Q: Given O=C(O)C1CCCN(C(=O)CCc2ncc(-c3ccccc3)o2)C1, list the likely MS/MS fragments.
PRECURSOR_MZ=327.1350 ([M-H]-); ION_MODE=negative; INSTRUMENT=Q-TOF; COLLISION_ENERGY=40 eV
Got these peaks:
77.0385 = 80 "C6H5-" / 82.0296 = 102 "C4H4NO-" / 128.0719 = 999 "C6H10NO2-" / 144.0460 = 90 "C9H6NO-" / 150.0923 = 51 "C9H12NO-" / 154.0661 = 548 "C11H8N-" / 172.0766 = 706 "C11H10NO-" / 215.0828 = 154 "C12H11N2O2-"
